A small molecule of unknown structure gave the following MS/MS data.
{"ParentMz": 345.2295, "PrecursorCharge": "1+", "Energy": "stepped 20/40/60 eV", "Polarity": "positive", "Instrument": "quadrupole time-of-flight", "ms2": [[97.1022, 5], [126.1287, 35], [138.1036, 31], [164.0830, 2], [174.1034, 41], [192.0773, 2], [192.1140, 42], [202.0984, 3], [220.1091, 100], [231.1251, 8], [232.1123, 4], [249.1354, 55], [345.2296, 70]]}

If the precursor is [M+H]+, then M = 345.2295 - 1.0073 = 344.2222 Da.
How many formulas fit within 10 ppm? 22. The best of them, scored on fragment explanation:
C16H29FN4O3 -0.4 ppm, 99%
C17H33N2O3P -1.9 ppm, 99%
C18H33ClN2O2 -2.4 ppm, 99%
C19H28N4O2 +2.9 ppm, 99%
Result: C19H28N4O2 (+2.9 ppm, RDBE 8). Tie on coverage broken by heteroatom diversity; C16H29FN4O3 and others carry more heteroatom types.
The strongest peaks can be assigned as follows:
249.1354 C12H17N4O2+, loss of C7H12
231.1251 C12H15N4O+, loss of C7H14O
220.1091 C11H14N3O2+, loss of C8H15N
202.0984 C11H12N3O+, loss of C8H17NO
192.1140 C10H14N3O+, loss of C9H15NO
174.1034 C10H12N3+, loss of C9H17NO2
138.1036 C7H12N3+, loss of C12H17NO2
126.1287 C8H16N+, loss of C11H13N3O2
97.1022 C7H13+, loss of C12H16N4O2
Proposed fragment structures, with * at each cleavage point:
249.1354 *N1CC(C(=O)Nc2[nH]nc(C3CC3)c2C)CC1=O
220.1091 *C(=O)CC(*)C(=O)Nc1[nH]nc(C2CC2)c1C
202.0984 *CC(C*)C(=O)Nc1[nH]nc(C2CC2)c1C
138.1036 *Nc1[nH]nc(C2CC2)c1C
Hit: 1-cycloheptyl-N-(3-cyclopropyl-4-methyl-1H-pyrazol-5-yl)-5-oxopyrrolidine-3-carboxamide, C19H28N4O2, Cc1c(C2CC2)n[nH]c1NC(=O)C1CC(=O)N(C2CCCCCC2)C1
